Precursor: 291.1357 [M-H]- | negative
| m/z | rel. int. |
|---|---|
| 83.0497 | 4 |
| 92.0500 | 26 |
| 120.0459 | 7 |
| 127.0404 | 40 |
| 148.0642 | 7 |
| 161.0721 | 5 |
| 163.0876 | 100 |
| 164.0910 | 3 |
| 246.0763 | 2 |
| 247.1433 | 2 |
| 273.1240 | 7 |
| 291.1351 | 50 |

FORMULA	C15H20N2O4
SMILES	N(C(=O)CC(C)(C)C(=O)O)c1ccccc1C(=O)N(C)C
NAME	3-{[2-(dimethylcarbamoyl)phenyl]carbamoyl}-2,2-dimethylpropanoic acid
INSTRUMENT	Bruker timsTOF Pro 2
COLLISION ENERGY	stepped 20/40/60 eV
CCS	166.2
